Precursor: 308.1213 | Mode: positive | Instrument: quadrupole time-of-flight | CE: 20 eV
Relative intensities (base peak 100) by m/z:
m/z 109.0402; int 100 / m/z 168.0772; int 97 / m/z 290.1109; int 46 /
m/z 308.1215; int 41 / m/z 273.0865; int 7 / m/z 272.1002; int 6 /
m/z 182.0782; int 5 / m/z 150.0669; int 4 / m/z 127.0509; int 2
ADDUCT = [M+H]+
CANDIDATE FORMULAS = C16H19FNO2P (+0.9 ppm), C15H15F2N3O2 (+2.6 ppm), C9H18ClN7O3 (-6.3 ppm); 36 CHNOPSFCl formulas within 10 ppm
FORMULA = C15H15F2N3O2
PRECURSOR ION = C15H16F2N3O2+
SMILES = n1cn(C)cc1C(=O)N1CC(O)CC1c1cc(F)ccc1F
